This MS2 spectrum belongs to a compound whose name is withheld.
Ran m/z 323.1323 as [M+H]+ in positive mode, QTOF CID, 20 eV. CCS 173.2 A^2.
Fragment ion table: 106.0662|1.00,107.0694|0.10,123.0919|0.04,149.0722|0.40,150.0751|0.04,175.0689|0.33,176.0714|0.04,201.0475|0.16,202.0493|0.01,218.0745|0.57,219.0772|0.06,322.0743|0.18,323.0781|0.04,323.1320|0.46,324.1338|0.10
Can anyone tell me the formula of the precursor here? C15H17F2N4O2+
MS2 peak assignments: 218.0745 C8H10F2N3O2+; 201.0475 C8H7F2N2O2+; 175.0689 C7H9F2N2O+
The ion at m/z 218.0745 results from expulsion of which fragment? C7H7N
Neutral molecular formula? C15H16F2N4O2
Unsaturation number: 9
Resolved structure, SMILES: CC(NC(=O)Nc1cccc(OCC(F)F)n1)c1cccnc1
